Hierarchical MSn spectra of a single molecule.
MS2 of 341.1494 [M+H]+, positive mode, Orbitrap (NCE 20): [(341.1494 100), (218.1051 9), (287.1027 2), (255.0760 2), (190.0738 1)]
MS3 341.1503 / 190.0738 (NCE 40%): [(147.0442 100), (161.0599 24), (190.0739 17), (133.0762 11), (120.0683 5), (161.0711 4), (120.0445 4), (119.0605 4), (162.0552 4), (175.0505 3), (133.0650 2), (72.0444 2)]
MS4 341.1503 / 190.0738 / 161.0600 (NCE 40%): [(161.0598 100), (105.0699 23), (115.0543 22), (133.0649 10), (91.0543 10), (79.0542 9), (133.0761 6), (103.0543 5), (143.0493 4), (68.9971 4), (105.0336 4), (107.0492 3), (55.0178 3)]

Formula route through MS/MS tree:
C19H21N2O4+, minus C9H11O2 gives C10H10N2O2+, minus HN2 gives C10H9O2+
Elemental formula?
C19H20N2O4
Give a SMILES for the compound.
CCOc1ccc(-c2n[nH]c(C)c2Oc2cccc(OC)c2)c(O)c1
